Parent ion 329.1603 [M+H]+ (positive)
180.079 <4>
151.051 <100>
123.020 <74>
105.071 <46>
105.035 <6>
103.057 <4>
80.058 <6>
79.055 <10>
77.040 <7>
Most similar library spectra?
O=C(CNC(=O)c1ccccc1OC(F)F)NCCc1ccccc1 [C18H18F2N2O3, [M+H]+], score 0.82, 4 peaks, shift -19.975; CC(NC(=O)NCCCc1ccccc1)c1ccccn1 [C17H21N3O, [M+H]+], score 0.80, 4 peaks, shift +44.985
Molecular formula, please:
C17H20N4O3
Major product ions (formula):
151.051 C7H7N2O2+; 123.020 C5H3N2O2+; 105.071 C8H9+
Detected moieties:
amide, benzene ring, pyrazole
Candidate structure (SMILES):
CC(c1ccccc1)N(CC(N)=O)C(=O)c1cnn2c1OCCC2
Instrument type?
Bruker timsTOF Pro 2
Energy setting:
40 eV
Collision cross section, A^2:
254.3
